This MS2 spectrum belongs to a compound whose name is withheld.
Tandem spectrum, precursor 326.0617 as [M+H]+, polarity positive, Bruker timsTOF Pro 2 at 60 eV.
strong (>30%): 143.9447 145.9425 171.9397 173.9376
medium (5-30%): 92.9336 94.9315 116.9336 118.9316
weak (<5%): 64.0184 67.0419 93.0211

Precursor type [M+H]+; M(neutral) = 326.0617 - 1.0073 = 325.0544 Da.
Elemental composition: C12H16BrN5O, +1.8 ppm, RDBE 7.
Annotated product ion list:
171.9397 C5H3BrNO+, loss of C7H14N4
143.9447 C4H3BrN+, loss of C8H14N4O
Fragments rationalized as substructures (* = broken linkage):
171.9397 *C(=O)c1cc(Br)cn1*
143.9447 *c1cc(Br)cn1*
The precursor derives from 4-bromo-N-(3-ethyl-1H-1,2,4-triazol-5-yl)-1-(propan-2-yl)-1H-pyrrole-2-carboxamide (C12H16BrN5O), SMILES CCc1n[nH]c(NC(=O)c2cc(Br)cn2C(C)C)n1.
